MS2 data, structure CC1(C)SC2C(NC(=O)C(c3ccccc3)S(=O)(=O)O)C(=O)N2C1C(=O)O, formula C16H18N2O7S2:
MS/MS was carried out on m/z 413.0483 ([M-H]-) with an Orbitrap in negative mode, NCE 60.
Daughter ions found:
79.9569 390; 80.9647 1000; 114.0378 28; 116.0501 101; 119.0498 30; 121.0291 26; 146.0606 49
